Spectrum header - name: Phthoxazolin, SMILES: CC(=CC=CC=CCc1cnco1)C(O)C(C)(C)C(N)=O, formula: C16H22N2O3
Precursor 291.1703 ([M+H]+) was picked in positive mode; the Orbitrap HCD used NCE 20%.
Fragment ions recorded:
Mass	Rel. Int.	assignment
204.1022	100	C12H14NO2+
291.1709	78	C16H23N2O3+
228.1387	70	C15H18NO+
134.0601	65	C8H8NO+
222.1129	32
186.0917	28	C12H12NO+
176.1073	28	C11H14NO+
274.1442	21	C16H20NO3+
